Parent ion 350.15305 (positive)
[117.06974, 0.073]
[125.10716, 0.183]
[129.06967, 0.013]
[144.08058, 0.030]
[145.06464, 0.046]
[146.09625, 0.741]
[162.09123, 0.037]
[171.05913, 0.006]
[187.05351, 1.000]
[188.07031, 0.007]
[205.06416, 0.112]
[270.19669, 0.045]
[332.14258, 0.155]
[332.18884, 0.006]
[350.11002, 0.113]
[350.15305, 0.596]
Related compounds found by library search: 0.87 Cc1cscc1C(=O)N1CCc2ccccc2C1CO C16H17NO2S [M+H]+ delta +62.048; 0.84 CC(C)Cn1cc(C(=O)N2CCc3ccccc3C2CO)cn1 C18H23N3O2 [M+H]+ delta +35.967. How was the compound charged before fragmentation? [M+H]+. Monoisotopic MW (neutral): 349.1460. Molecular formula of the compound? C17H23N3O3S. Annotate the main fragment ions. 332.14258 C17H22N3O2S+; 187.05351 C7H11N2O2S+; 162.09123 C10H12NO+; 146.09625 C10H12N+; 145.06464 C10H9O+; 125.10716 C7H13N2+; 117.06974 C9H9+. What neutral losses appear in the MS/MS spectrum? H2O (water) to 332.14258. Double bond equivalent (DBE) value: 8. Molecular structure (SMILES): CCn1nc(C)c(S(=O)(=O)NCC2Cc3ccccc3CO2)c1C. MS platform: Orbitrap ID-X. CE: 20% (normalized).
